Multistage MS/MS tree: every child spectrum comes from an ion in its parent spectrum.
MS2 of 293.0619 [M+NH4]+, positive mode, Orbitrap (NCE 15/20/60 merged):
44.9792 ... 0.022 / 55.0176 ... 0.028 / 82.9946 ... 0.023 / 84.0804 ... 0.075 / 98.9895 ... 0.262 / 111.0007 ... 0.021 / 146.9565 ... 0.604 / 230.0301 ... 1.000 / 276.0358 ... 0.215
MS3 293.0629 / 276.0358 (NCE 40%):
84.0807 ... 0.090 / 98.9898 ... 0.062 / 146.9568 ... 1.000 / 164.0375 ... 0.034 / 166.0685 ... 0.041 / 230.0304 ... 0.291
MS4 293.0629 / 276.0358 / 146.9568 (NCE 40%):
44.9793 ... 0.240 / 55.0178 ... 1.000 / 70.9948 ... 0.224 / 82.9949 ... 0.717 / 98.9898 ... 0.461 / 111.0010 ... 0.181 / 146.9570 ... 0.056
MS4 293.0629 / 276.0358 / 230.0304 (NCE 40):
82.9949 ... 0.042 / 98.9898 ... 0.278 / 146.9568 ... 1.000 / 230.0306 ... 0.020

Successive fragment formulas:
C10H17N2O4S2+, minus H3N gives C10H14NO4S2+, minus C6H11NO2 gives C4H3O2S2+
C10H17N2O4S2+, minus H3N gives C10H14NO4S2+, minus CH2O2 gives C9H12NO2S2+
- What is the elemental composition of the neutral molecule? C10H13NO4S2
- Elucidated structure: O=C(O)C1CCCCN1S(=O)(=O)c1cccs1
